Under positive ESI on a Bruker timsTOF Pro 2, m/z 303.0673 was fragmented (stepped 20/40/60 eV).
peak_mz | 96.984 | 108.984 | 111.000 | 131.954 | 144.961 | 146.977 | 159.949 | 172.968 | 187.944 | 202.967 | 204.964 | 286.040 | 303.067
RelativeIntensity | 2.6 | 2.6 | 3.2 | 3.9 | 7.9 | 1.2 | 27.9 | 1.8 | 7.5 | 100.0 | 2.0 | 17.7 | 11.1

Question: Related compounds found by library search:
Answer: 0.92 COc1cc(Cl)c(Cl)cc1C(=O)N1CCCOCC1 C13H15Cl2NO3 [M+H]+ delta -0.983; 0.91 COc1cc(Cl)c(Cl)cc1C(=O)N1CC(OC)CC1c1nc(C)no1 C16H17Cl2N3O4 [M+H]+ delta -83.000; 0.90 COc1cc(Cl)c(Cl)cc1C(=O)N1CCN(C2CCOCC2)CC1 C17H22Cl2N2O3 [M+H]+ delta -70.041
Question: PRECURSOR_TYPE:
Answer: [M+H]+
Question: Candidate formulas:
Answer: C6H16Cl2N8S (+1.5 ppm), C16H11FO5 (+3.2 ppm), C13H16Cl2N2O2 (+3.8 ppm), C12H10N6O2S (+4.7 ppm), C9H11F5N4S (-8.1 ppm); 63 CHNOPSFCl formulas within 10 ppm
Question: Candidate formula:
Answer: C13H16Cl2N2O2
Question: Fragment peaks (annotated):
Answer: 286.040 C13H14Cl2NO2+, 202.967 C8H5Cl2O2+, 187.944 C7H2Cl2O2+, 159.949 C6H2Cl2O+, 144.961 C6H3Cl2+
Question: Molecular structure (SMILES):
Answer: COc1cc(Cl)c(Cl)cc1C(=O)N1CCCC(N)C1
Question: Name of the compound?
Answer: 1-(4,5-dichloro-2-methoxybenzoyl)piperidin-3-amine
